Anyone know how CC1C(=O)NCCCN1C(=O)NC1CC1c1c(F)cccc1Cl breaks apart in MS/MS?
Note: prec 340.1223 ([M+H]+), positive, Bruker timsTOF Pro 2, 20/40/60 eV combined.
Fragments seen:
**w, <5%** 295.066 [C14H13ClFN2O2+]; 186.049 [C9H10ClFN+]; 143.007 [C7H5ClF+]
**m, 5-30%** 340.123 [C16H20ClFN3O2+]; 323.097 [C16H17ClFN2O2+]; 312.129 [C15H20ClFN3O+]; 295.102 [C15H17ClFN2O+]; 269.086 [C13H15ClFN2O+]; 169.022 [C9H7ClF+]; 134.054 [C9H7F+]; 133.045 [C9H6F+]; 101.108 [C5H13N2+]; 86.061 [C4H8NO+]; 84.082 [C5H10N+]
**s, >30%** 129.103 [C6H13N2O+]; 127.087 [C6H11N2O+]
